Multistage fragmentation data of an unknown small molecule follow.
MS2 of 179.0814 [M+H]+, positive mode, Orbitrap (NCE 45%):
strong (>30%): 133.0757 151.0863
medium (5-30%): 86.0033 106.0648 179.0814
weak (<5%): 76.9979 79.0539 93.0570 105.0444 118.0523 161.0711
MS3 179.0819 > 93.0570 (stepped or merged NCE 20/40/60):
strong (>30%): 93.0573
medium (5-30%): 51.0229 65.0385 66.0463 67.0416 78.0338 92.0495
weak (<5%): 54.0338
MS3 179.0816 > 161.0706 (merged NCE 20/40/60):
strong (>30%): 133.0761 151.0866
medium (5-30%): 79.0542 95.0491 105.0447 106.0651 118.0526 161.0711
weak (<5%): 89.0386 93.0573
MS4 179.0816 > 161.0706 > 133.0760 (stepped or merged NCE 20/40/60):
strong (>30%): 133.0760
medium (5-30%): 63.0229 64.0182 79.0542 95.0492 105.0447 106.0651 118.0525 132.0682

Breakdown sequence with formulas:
C9H11N2O2+ -(C3H4NO2)-> C6H7N+
C9H11N2O2+ -(H2O)-> C9H9N2O+ -(CO)-> C8H9N2+
Formula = C9H10N2O2
Smiles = O=C(O)c1ccc2c(n1)CCCN2
